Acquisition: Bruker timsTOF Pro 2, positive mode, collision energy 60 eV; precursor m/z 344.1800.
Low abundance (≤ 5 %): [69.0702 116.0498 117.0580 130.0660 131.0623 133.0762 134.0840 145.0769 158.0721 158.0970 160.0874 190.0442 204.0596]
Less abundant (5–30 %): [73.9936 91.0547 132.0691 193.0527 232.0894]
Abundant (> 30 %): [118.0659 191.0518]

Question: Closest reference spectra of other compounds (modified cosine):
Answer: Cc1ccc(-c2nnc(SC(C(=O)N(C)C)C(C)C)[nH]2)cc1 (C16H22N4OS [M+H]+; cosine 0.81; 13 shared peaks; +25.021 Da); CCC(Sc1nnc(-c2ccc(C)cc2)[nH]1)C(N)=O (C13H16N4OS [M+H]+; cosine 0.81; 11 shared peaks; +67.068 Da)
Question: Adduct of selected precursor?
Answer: [M+H]+
Question: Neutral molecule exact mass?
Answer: 343.1718
Question: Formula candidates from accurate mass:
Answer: C17H30NO2PS (-2.2 ppm), C19H25N3OS (+2.6 ppm), C21H23F2NO (-6.0 ppm); 42 CHNOPSFCl formulas within 10 ppm
Question: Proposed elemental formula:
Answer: C19H25N3OS
Question: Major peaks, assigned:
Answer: 232.0894 C12H14N3S+; 190.0442 C9H8N3S+; 91.0547 C7H7+
Question: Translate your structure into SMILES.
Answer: C=CCn1c(SC2CC(C)OC(C)C2)nnc1-c1cccc(C)c1
